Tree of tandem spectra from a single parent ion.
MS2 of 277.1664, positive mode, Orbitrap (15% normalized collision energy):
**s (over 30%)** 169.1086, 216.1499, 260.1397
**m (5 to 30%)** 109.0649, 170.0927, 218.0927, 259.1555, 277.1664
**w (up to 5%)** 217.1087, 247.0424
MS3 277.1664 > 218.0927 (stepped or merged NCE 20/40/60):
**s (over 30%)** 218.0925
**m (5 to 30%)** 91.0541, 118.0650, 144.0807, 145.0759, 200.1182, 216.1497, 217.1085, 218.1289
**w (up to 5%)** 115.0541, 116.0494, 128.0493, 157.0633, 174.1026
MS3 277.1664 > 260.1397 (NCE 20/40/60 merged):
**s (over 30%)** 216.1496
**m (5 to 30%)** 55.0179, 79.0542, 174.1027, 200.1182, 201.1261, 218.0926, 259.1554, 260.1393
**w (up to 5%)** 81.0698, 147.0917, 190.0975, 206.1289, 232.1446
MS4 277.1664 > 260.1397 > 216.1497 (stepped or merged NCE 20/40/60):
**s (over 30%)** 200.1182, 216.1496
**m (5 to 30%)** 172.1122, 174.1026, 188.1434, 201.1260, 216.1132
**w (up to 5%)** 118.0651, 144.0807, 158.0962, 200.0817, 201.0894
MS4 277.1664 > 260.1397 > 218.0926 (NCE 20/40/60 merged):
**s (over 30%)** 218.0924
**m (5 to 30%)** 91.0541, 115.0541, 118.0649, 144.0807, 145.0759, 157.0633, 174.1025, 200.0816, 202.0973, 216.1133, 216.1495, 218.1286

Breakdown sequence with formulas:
C14H21N4O2+ -(C3H9N)-> C11H12N3O2+
C14H21N4O2+ -(H3N)-> C14H18N3O2+ -(CO2)-> C13H18N3+
C14H21N4O2+ -(H3N)-> C14H18N3O2+ -(C3H6)-> C11H12N3O2+
Q: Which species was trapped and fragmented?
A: [M+H]+
Q: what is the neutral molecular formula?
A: C14H20N4O2
Q: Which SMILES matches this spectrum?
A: CC#CCCCC(=O)Nc1c(C(N)=O)n[nH]c1C(C)C
